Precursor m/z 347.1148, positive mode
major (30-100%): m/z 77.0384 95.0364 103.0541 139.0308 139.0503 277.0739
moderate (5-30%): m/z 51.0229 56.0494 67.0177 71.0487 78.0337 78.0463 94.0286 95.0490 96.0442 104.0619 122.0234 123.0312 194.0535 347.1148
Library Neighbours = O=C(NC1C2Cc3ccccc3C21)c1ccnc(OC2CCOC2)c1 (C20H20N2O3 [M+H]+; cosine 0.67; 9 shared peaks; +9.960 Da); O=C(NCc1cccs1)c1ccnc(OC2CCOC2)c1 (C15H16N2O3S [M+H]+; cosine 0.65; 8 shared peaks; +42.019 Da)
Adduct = [M+H]+
Neutral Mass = 346.1084
Formula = C18H19ClN2O3
Precursor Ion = C18H20ClN2O3+
Smiles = O=C(NCCc1ccc(Cl)cc1)c1ccnc(OC2CCOC2)c1
Instrument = Orbitrap ID-X, MSn scans merged into one pseudo-MS2
Collision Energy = NCE 20/30/40/45/60 merged
